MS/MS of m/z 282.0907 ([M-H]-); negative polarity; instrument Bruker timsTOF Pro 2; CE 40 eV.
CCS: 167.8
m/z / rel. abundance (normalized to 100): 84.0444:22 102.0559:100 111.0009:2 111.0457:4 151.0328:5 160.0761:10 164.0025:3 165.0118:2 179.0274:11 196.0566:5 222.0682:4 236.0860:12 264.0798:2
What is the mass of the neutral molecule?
283.0975
What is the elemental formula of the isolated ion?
C14H17ClNO3-
Detected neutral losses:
CH2O2 (formic acid (or H2O + CO)) to 236.0860
Assigned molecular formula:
C14H18ClNO3
Which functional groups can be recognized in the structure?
carboxylic acid; amide; benzene ring; aryl chloride
Which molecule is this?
4-{2-[(3-chlorophenyl)methyl]propanamido}butanoic acid
Write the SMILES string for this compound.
CC(Cc1cccc(Cl)c1)C(=O)NCCCC(=O)O
